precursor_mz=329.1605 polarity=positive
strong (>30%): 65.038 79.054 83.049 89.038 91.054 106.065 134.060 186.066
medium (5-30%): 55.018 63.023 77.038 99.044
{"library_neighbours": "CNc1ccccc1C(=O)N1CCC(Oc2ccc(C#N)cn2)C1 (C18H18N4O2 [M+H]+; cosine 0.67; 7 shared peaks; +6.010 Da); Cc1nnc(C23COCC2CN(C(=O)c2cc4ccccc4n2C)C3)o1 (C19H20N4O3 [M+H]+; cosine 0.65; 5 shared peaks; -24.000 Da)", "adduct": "[M+H]+", "formula": "C17H20N4O3", "fragments": "134.060 C8H8NO+, 91.054 C7H7+, 89.038 C7H5+", "class": "Organoheterocyclic compounds / Piperidines", "smiles": "O=C(c1cccc(Cn2cncn2)c1)N1CCC2(CC1)OCCO2", "name": "8-{3-[(1H-1,2,4-TRIAZOL-1-YL)METHYL]BENZOYL}-1,4-DIOXA-8-AZASPIRO[4.5]DECANE", "instrument": "Orbitrap ID-X, MSn scans merged into one pseudo-MS2", "collision_energy": "stepped or merged NCE 20/30/40/60"}
